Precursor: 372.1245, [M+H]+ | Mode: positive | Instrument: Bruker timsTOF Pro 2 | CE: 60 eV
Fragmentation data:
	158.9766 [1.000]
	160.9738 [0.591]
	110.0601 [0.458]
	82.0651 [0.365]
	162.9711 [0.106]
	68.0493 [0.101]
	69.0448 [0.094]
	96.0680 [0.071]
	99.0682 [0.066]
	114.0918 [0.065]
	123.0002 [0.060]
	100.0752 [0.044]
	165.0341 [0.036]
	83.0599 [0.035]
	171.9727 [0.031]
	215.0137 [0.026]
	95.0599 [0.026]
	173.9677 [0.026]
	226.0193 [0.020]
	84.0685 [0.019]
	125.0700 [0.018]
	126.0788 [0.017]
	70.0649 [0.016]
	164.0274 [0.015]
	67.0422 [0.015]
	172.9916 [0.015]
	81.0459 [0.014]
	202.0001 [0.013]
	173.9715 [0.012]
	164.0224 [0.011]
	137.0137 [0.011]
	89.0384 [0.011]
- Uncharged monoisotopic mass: 371.1167
- Precursor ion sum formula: C17H24Cl2N3O2+
- Fragment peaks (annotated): 158.9766 C7H5Cl2+; 114.0918 C6H12NO+; 110.0601 C6H8NO+; 99.0682 C5H9NO+; 96.0680 C5H8N2+; 82.0651 C5H8N+; 69.0448 C3H5N2+; 68.0493 C4H6N+
- Propose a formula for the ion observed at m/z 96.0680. C5H8N2+
- Loss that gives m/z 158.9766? C10H19N3O2
- What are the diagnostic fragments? 100.0752 = methylene-morpholinium
- Neutral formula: C17H23Cl2N3O2
- How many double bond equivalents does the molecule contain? 7
- Groups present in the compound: lactam, secondary amine, tertiary amine, benzene ring, morpholine, aryl chloride
- Output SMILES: O=C1CC(NCc2cccc(Cl)c2Cl)CN1CCN1CCOCC1
